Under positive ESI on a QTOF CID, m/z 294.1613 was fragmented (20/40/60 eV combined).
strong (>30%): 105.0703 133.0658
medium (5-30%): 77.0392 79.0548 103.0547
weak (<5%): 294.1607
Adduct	[M+H]+
Neutral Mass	293.1528
Formula	C18H19N3O
Groups	amide, nitrile, benzene ring, pyridine
Smiles	Cc1ccc(C(=O)N(CCC#N)Cc2ccccn2)c(C)c1
